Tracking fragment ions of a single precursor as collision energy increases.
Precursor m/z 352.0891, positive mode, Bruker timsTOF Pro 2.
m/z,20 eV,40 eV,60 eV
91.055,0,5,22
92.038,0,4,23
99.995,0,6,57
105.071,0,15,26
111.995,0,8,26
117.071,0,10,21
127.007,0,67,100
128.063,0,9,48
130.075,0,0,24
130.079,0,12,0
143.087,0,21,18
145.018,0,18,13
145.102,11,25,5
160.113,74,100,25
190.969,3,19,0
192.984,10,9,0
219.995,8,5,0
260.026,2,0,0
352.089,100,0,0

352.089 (C16H19ClN3O2S+) dominates at low energy and 127.007 (C5H4ClN2+) at high energy.
Q: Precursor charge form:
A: [M+H]+
Q: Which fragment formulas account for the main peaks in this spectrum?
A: 190.969 C5H4ClN2O2S+, 160.113 C11H14N+, 145.102 C11H13+, 143.087 C11H11+, 130.079 C10H10+, 128.063 C10H8+, 127.007 C5H4ClN2+, 117.071 C9H9+
Q: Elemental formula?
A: C16H18ClN3O2S
Q: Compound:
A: 5-chloro-3-{[3-(2-methylphenyl)pyrrolidin-1-yl]sulfonyl}pyridin-2-amine
Q: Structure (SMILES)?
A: Cc1ccccc1C1CCN(S(=O)(=O)c2cc(Cl)cnc2N)C1
